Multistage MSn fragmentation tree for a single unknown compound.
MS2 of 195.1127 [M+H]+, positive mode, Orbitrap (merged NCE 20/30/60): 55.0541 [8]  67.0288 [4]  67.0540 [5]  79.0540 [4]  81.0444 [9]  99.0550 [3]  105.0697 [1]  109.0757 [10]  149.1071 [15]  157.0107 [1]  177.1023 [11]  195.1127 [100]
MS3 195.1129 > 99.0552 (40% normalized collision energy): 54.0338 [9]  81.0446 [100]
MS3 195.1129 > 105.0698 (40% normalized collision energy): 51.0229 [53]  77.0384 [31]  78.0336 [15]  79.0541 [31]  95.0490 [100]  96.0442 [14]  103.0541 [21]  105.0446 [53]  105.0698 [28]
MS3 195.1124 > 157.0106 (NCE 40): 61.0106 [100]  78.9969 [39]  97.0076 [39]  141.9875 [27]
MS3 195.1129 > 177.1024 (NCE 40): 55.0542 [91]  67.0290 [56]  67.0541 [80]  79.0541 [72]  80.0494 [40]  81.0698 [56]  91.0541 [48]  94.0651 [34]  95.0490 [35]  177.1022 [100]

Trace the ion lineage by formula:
C10H15N2O2+ -(C6H8O)-> C4H7N2O+
C10H15N2O2+ -(H2O)-> C10H13N2O+
FORMULA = C10H14N2O2
SMILES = O=C(O)c1cc(C2CCCCC2)[nH]n1
